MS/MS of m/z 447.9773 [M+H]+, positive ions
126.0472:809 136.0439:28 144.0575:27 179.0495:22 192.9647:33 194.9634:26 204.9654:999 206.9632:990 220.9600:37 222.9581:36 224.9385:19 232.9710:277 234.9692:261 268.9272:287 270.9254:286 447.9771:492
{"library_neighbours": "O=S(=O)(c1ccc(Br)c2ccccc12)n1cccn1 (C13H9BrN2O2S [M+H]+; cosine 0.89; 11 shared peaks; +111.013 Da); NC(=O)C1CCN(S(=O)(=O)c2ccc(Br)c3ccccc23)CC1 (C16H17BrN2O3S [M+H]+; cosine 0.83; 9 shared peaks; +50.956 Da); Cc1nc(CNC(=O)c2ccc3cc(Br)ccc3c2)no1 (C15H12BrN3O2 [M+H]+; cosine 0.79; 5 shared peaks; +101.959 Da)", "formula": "C18H11BrFN3O3S", "groups": "sulfonamide, benzene ring, aryl fluoride, aryl bromide", "smiles": "O=S(=O)(Nc1nnc(-c2ccc(F)cc2)o1)c1ccc2cc(Br)ccc2c1", "name": "6-bromo-N-[5-(4-fluorophenyl)-1,3,4-oxadiazol-2-yl]naphthalene-2-sulfonamide", "instrument": "Bruker timsTOF Pro 2", "collision_energy": "20/40/60 eV combined", "ccs": "198.1"}
